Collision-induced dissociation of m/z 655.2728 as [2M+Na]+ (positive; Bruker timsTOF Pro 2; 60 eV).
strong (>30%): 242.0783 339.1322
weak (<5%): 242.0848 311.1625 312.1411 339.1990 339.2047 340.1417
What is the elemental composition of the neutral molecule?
C17H20N2O4
Which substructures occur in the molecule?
carboxylic acid; amide; lactam; benzene ring; pyrrolidine
Please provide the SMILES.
O=C(O)C1CCCN1C(=O)Cc1ccc(N2CCCC2=O)cc1
